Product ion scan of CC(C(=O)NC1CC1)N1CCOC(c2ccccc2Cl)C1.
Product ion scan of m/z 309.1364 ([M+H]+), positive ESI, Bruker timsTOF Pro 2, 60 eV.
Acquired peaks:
strong (>30%): 103.0551 [C8H7+] 125.0160 [C7H6Cl+] 130.0656 [C9H8N+]
medium (5-30%): 115.0546 [C9H7+] 128.0621 [C10H8+] 137.0149 [C8H6Cl+] 139.0309 [C8H8Cl+] 144.0811 [C10H10N+] 158.0969 [C11H12N+] 164.0269 [C9H7ClN+] 166.0423 [C9H9ClN+] 180.0583 [C10H11ClN+]
Collision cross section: 172.7
